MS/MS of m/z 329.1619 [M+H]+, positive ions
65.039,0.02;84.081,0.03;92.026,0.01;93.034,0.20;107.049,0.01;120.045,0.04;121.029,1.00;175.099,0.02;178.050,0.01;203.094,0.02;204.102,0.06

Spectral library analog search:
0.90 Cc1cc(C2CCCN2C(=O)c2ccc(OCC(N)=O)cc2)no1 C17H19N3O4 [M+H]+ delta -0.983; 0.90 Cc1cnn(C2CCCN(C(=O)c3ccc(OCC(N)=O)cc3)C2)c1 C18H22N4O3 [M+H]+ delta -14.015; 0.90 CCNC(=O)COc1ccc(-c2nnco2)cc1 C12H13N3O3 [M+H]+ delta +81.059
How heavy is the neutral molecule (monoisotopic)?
328.1535
Formula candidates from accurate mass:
C14H29FO3S2 (+1.2 ppm), C14H27ClF2N2S (-1.6 ppm), C17H20N4O3 (+3.3 ppm), C9H25ClN8OS (-4.4 ppm), C9H24N6O5S (+5.3 ppm); 43 CHNOPSFCl formulas within 10 ppm
Identify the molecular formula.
C17H20N4O3
Give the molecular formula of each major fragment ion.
204.102 C12H14NO2+, 121.029 C7H5O2+, 93.034 C6H5O+
Please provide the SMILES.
NC(=O)COc1ccc(C(=O)N2CCCC2Cn2cccn2)cc1
Can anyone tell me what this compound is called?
2-(4-{2-[(1H-pyrazol-1-yl)methyl]pyrrolidine-1-carbonyl}phenoxy)acetamide
Which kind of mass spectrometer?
Bruker timsTOF Pro 2
Which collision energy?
60 eV
CCS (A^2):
184.1
